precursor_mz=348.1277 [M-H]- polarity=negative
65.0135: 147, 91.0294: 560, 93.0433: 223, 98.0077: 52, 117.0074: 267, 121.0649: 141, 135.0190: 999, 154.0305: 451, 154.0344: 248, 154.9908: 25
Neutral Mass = 349.1350
Candidate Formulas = C16H17F2N5O2 (-0.2 ppm), C11H18ClF2N9 (+2.3 ppm), C10H23Cl2F2N7 (-2.9 ppm), C15H27NO4S2 (-9.1 ppm), C13H21F2N5O2S (-9.8 ppm); 62 CHNOPSFCl formulas within 10 ppm
Formula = C16H17F2N5O2
Precursor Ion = C16H16F2N5O2-
Fragments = 154.0305 C7H5FNO2-, 135.0190 C6H3N2O2-, 91.0294 C5H3N2-, 65.0135 C3HN2-
Smiles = O=C(Nc1ccc(OC(F)F)nc1)N1CCN(c2ccccn2)CC1
Instrument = Bruker timsTOF Pro 2
Collision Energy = 60 eV
Ccs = 196.2
